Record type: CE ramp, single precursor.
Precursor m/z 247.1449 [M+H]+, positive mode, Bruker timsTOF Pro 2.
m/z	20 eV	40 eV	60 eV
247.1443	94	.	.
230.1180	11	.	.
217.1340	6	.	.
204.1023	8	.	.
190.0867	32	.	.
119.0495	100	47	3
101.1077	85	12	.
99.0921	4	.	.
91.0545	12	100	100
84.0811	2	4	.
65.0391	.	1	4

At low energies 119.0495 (C8H7O+) dominates the spectrum; 91.0545 (C7H7+) does so at high energies.
- Chemical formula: C14H18N2O2
- Candidate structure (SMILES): CC1CNCCN1C(=O)C1COc2ccccc21
